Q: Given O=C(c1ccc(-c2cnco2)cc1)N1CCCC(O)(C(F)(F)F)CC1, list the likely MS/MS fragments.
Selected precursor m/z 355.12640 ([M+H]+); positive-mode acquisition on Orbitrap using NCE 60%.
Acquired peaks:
89.03816 49 C7H5+
116.04905 25 C8H6N+
117.03313 5 C8H5O+
134.05961 2 C8H8NO+
135.04343 2
144.04402 4 C9H6NO+
162.05449 12
172.03885 100 C10H6NO2+
